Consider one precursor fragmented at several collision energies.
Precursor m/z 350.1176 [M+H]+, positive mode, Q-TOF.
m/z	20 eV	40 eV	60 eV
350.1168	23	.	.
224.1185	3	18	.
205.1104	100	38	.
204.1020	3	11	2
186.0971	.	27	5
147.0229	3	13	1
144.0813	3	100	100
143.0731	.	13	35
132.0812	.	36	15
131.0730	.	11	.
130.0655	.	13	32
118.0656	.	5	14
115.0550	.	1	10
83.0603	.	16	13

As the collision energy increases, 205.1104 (C12H15NO2+) gives way to 144.0813 (C10H10N+) as the dominant ion.
formula	C16H19N3O4S
smiles	Cn1nccc1S(=O)(=O)N1CC(CCC(=O)O)Cc2ccccc21
